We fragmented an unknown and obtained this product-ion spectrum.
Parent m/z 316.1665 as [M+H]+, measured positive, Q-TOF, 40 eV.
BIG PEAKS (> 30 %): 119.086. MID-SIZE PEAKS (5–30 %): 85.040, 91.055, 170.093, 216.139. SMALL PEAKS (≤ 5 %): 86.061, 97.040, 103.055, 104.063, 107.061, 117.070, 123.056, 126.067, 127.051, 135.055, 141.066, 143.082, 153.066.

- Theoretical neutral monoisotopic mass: 315.1583
- Which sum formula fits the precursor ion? C17H22N3O3+
- Peak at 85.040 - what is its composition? C3H5N2O+
- Are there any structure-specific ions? 91.055 = benzyl/tropylium
- What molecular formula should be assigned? C17H21N3O3
- Top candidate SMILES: Cc1ccc(C)c(CC(=O)NC2COCC2Oc2cn[nH]c2)c1
